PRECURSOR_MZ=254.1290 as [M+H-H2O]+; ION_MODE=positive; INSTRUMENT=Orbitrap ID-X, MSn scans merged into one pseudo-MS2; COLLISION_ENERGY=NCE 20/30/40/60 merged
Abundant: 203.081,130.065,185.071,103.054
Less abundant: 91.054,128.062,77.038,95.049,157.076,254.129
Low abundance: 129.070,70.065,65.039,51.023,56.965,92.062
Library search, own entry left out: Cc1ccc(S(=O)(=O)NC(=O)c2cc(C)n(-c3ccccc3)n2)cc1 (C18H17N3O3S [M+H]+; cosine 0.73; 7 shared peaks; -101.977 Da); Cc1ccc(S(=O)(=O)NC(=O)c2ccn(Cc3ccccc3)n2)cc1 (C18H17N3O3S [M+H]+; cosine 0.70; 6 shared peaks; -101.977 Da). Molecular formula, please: C15H17N3O2. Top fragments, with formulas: 185.071 C11H9N2O+, 91.054 C7H7+, 77.038 C6H5+. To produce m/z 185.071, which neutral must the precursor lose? C4H7N. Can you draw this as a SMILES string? Cc1ccc(-c2cc(C(=O)NC3(CO)CC3)[nH]n2)cc1.
